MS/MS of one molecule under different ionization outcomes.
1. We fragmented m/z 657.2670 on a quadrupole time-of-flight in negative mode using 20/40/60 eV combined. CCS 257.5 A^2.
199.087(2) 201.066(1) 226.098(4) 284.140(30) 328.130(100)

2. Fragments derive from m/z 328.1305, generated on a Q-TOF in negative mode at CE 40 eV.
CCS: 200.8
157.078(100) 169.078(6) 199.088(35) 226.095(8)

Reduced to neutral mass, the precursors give 329.1371 from 657.2670 as [2M-H]-, 329.1378 from 328.1305 as [M-H]-.
formula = C17H19N3O4
fragments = from the [2M-H]- precursor, 328.130 C17H18N3O4-; 284.140 C16H18N3O2-; 226.098 C13H12N3O-
smiles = Cc1cnn(-c2ccc(C(=O)N3CCOCC3CC(=O)O)cc2)c1
